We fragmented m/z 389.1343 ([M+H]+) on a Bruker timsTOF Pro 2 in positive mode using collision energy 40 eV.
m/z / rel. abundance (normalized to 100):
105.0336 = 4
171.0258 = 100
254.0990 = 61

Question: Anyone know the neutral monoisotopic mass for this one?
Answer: 388.1268
Question: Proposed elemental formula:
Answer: C17H22F2N2O4S
Question: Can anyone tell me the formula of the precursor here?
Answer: C17H23F2N2O4S+
Question: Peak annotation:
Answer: 254.0990 C13H14F2NO2+; 105.0336 C7H5O+
Question: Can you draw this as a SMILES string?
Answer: O=S1(=O)CCN(C2CCN(Cc3cccc4c3OC(F)(F)O4)CC2)CC1
